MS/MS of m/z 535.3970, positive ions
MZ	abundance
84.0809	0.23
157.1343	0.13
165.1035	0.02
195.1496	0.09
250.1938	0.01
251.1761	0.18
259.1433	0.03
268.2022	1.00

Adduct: [2M+H]+
Formula: C14H25N3O2
Smiles: CCC(=O)N1CCCN(C(=O)C2(N)CCCC2)CC1
Instrument: Bruker timsTOF Pro 2
Collision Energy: 40 eV
Ccs: 223.0
